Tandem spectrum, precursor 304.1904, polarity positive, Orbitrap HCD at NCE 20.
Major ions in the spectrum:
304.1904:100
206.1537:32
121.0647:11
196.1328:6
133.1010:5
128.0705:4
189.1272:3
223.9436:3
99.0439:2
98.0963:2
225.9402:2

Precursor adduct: [M+H]+. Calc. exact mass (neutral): 303.1834. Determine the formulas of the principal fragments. 206.1537 C13H20NO+; 196.1328 C11H18NO2+; 133.1010 C10H13+; 128.0705 C6H10NO2+; 121.0647 C8H9O+. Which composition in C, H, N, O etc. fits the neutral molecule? C18H25NO3. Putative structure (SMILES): O=C(C1CCOC1)N1CCCCC(c2ccc(OC)cc2)C1.
